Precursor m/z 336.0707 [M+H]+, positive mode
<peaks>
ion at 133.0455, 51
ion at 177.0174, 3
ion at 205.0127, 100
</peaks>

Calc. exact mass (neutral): 335.0628
What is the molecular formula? C16H14FNO4S
Double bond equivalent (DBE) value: 10
Key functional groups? carboxylic acid; amide; benzene ring; morpholine; thiophene; aryl fluoride
Which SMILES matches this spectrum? O=C(O)C1COCCN1C(=O)c1ccc(-c2ccc(F)cc2)s1
MS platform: Bruker timsTOF Pro 2
Energy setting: stepped 20/40/60 eV
Collision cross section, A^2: 175.9
